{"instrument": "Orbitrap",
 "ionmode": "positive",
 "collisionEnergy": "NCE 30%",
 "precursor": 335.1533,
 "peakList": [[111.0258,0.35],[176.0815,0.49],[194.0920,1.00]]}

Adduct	[M+H]+
Formula	C16H22N4O2S
Groups	urea; thiophene; pyrazole
Smiles	Cc1ccc(CN(C)C(=O)Nc2cc(C3CCCO3)nn2C)s1
